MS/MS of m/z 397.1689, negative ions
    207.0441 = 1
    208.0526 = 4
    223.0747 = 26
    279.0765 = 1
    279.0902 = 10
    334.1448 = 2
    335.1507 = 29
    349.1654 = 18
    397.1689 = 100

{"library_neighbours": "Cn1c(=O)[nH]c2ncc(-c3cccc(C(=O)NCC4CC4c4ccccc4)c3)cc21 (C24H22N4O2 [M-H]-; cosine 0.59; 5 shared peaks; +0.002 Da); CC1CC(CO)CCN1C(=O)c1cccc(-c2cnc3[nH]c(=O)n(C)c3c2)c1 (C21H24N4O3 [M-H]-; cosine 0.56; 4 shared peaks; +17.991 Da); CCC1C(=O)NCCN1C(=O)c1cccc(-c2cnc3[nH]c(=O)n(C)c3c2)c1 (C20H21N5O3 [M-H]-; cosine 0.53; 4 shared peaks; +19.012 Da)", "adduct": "[M-H]-", "neutral_mass": "398.1776", "candidate_formulas": "C14H23FN10OS (+0.2 ppm), C19H25F3N4S (+2.4 ppm), C21H26N4O2S (-3.7 ppm), C15H32Cl2N6S (-6.1 ppm), C19H23ClN8 (+6.9 ppm); 104 CHNOPSFCl formulas within 10 ppm", "formula": "C21H26N4O2S", "fragments": "349.1654 C20H21N4O2-, 335.1507 C19H19N4O2-, 279.0902 C15H11N4O2-, 208.0526 C12H6N3O-", "groups": "amide; thioether; benzene ring; pyridine; imidazole", "smiles": "CCC(CC)(CNC(=O)c1cccc(-c2c[nH]c3nc(=O)n(C)c-3c2)c1)SC", "instrument": "Bruker timsTOF Pro 2", "collision_energy": "20/40/60 eV combined", "ccs": "209.7"}
